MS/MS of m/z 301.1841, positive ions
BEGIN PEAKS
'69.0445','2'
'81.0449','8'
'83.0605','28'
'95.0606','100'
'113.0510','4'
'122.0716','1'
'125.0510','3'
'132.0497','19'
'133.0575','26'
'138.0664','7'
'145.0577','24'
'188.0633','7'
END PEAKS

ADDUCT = [M+H]+
NEUTRAL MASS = 300.1762
FORMULA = C14H22F2N4O
FRAGMENTS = 145.0577 C6H7F2N2+, 133.0575 C5H7F2N2+, 132.0497 C5H6F2N2+, 95.0606 C5H7N2+, 83.0605 C4H7N2+
SMILES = CC1(CNC(=O)NCCc2nccn2C(F)F)CCCC1
INSTRUMENT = Bruker timsTOF Pro 2
COLLISION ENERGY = 60 eV
CCS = 173.2
